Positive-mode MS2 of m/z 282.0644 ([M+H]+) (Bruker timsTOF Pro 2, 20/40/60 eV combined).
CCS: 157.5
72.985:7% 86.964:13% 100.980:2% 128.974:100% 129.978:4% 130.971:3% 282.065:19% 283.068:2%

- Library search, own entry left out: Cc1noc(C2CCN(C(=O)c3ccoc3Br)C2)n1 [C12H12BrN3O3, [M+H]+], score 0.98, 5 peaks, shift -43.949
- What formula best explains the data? C12H12ClN3O3
- Elucidated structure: Cc1noc(C2CCN(C(=O)c3ccoc3Cl)C2)n1
